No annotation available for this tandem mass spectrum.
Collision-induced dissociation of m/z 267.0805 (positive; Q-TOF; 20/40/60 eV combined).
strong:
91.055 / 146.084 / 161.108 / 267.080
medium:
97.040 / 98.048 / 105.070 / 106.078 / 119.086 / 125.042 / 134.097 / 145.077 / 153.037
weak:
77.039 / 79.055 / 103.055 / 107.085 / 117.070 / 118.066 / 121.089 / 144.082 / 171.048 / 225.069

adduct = [M+H]+
formula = C12H14N2O3S
smiles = c1cc(C)cc(C)c1S(=O)(=O)Cc1noc(C)n1
